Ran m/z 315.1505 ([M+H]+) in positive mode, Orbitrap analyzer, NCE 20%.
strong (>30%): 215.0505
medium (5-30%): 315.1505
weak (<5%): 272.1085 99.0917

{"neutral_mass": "314.1431", "formula": "C18H19FN2O2", "fragments": "272.1085 C16H15FNO2+; 215.0505 C13H8FO2+", "smiles": "O=C(c1ccc(Oc2ccc(F)cc2)cc1)N1CCCNCC1"}
